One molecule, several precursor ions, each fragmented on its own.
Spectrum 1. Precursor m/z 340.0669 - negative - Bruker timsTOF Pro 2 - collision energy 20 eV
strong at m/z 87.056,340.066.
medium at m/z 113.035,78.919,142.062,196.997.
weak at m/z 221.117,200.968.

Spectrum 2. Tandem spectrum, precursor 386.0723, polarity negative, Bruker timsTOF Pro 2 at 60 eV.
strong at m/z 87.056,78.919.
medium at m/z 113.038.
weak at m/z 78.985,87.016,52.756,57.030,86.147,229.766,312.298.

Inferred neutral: 341.0742 from 340.0669 as [M-H]-; 341.0741 from 386.0723 as [M+HCOO]-
{"formula": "C14H20BrN3O2", "fragments": "from the [M-H]- precursor, 196.997 C9H10Br-; 142.062 C5H8N3O2-; 113.035 C4H5N2O2-; 87.056 C3H7N2O-; 78.919 Br-", "name": "2-({[2-(3-bromophenyl)-2-methylpropyl]carbamoyl}amino)-N-methylacetamide", "smiles": "CNC(=O)CNC(=O)NCC(C)(C)c1cccc(Br)c1"}
